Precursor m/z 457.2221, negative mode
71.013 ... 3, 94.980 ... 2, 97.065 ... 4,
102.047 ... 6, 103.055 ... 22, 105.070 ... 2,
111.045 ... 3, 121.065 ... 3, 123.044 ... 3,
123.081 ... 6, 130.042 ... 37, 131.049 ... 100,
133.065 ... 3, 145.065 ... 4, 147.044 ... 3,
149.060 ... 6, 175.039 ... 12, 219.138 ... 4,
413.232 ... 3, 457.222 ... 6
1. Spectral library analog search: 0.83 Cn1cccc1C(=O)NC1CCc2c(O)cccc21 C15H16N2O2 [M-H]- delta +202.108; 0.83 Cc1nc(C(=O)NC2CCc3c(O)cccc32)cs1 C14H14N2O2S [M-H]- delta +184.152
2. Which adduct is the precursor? [M-H]-
3. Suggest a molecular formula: C26H34O7
4. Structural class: Fatty acids and conjugates
5. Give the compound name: fumagillin
6. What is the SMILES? COC1C(OC(=O)C=CC=CC=CC=CC(=O)O)CCC2(CO2)C1C1(C)OC1CC=C(C)C
7. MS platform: Orbitrap ID-X
8. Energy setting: stepped or merged NCE 20/30/60
